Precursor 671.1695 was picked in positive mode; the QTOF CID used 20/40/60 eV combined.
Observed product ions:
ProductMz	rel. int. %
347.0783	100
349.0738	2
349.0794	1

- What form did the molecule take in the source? [2M+Na]+
- Calc. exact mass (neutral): 324.0892
- Elemental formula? C13H16N4O4S
- What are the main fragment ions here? 347.0783 C13H16N4NaO4S+
